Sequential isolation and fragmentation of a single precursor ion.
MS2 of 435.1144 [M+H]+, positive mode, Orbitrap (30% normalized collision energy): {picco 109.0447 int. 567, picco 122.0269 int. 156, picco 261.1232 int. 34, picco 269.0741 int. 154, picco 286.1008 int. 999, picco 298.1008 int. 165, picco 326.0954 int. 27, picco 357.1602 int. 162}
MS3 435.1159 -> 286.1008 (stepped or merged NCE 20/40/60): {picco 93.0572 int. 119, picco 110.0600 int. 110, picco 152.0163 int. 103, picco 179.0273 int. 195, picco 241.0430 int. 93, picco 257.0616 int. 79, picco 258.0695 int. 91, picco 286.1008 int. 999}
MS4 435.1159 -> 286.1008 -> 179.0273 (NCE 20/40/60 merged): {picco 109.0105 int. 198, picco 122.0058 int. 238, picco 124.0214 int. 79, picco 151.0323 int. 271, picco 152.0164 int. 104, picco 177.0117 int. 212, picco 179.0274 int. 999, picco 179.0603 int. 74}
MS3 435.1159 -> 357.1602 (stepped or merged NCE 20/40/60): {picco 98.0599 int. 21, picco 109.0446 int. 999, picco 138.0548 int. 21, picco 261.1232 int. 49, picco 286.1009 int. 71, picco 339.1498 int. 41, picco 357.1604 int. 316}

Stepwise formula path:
C19H23N4O4S2+ -(C4H7NO3S)-> C15H16N3OS+
{"formula": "C19H22N4O4S2", "smiles": "CCOc1cccc2sc(N(Cc3ccccn3)C(=O)CN(C)S(C)(=O)=O)nc12"}
